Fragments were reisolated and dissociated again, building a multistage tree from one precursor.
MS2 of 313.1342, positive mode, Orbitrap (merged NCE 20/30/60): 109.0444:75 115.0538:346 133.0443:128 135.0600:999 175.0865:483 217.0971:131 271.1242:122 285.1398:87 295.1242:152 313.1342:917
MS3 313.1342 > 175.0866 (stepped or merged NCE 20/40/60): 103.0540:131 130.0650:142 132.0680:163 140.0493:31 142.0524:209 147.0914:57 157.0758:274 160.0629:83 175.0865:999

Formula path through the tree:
C18H18FN2O2+ -(C8H7FO)-> C10H11N2O+
Adduct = [M+H]+
Formula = C18H17FN2O2
Smiles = CC(=O)Nc1cccc(NC(=O)C2(c3ccc(F)cc3)CC2)c1
